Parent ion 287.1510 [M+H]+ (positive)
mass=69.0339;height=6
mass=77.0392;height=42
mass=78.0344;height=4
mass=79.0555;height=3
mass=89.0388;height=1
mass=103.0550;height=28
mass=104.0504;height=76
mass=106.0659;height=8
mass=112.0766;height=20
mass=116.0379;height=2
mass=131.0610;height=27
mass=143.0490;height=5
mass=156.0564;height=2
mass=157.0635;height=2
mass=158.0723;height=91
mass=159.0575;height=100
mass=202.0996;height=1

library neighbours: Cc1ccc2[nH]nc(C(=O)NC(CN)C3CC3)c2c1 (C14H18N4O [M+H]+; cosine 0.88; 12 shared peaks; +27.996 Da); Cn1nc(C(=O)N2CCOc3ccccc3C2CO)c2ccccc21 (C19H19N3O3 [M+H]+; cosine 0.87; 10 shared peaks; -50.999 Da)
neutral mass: 286.1430
candidate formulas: C9H24Cl2N6 (-0.8 ppm), C15H18N4O2 (+2.6 ppm), C15H26OS2 (+4.2 ppm); 22 CHNOPSFCl formulas within 10 ppm
formula: C15H18N4O2
smiles: Cc1ccc2[nH]nc(C(=O)NCCNC(=O)C3CC3)c2c1
instrument: Bruker timsTOF Pro 2
collision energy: 60 eV
ccs: 169.9
